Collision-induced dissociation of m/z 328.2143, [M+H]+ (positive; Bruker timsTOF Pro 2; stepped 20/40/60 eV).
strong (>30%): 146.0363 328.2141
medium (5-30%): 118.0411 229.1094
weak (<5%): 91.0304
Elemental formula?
C18H25N5O
Annotation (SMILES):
C1(C)CCC(C)N1C1CCCN(C(=O)c2cnn3cccnc23)C1
